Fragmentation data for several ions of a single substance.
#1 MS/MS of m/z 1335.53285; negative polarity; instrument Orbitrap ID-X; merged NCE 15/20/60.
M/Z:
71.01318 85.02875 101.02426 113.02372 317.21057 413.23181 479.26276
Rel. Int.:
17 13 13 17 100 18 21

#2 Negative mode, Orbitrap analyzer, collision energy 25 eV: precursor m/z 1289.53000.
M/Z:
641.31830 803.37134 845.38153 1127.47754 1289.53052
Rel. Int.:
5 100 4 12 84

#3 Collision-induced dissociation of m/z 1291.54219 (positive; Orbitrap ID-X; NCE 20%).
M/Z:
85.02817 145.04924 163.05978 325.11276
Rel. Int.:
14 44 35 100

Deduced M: 1290.5346 from 1335.53285 as [M+HCOO]-; 1290.5373 from 1289.53000 as [M-H]-; 1290.5349 from 1291.54219 as [M+H]+.
FORMULA: C56H90O33
FRAGMENTS: from the [M+H]+ precursor, 163.05978 C6H11O5+; 145.04924 C6H9O4+; 85.02817 C4H5O2+
SMILES: C=C1CC23CCC4C(C)(C(=O)OC5OC(CO)C(O)C(OC6OC(CO)C(O)C(O)C6O)C5OC5OC(CO)C(O)C(O)C5O)CCCC4(C)C2CCC1(OC1OC(CO)C(O)C(OC2OC(CO)C(O)C(O)C2O)C1OC1OC(CO)C(O)C(O)C1O)C3
NAME: Rebaudioside m
